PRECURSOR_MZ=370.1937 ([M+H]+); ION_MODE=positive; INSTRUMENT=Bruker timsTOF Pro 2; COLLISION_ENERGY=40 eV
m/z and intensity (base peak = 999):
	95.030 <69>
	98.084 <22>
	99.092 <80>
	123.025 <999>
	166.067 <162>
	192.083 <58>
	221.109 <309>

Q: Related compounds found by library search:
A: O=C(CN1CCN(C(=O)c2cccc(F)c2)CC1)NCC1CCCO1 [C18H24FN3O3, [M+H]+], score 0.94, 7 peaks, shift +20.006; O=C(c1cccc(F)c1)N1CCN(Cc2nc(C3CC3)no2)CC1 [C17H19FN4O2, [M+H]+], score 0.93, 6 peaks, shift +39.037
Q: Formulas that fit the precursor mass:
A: C16H27F4N3S (+0.7 ppm), C21H24FN3O2 (+3.2 ppm), C26H24FN (-7.7 ppm), C15H29F2N3O3S (-9.1 ppm); 50 CHNOPSFCl formulas within 10 ppm
Q: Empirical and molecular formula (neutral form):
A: C21H24FN3O2
Q: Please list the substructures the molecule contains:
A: amide, tertiary amine, benzene ring, piperazine, aryl fluoride
Q: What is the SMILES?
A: N1(CC(=O)Nc2ccc(C)c(C)c2)CCN(C(=O)c2ccc(F)cc2)CC1
